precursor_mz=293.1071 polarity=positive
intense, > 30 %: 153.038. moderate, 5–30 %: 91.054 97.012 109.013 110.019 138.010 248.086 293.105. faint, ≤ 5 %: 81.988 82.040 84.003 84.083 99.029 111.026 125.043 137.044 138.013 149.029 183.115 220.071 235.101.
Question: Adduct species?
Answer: [M+H]+
Question: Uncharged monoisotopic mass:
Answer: 292.0994
Question: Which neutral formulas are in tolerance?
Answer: C13H13F5N2 (-0.2 ppm), C13H16N4O2S (+1.5 ppm), C8H17ClN8S (+4.4 ppm), C18H13FN2O (-4.7 ppm); 40 CHNOPSFCl formulas within 10 ppm
Question: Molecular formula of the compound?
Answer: C13H16N4O2S
Question: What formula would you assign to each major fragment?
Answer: 248.086 C12H14N3OS+; 153.038 C8H9OS+; 111.026 C6H7S+; 110.019 C6H6S+; 97.012 C5H5S+
Question: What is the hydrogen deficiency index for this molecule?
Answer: 8
Question: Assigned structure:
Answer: O=C(Nc1cnn(CC(N)=O)c1)c1cc(C)c(CC)s1
Question: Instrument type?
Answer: Bruker timsTOF Pro 2
Question: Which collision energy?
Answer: stepped 20/40/60 eV
Question: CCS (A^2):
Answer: 250.9
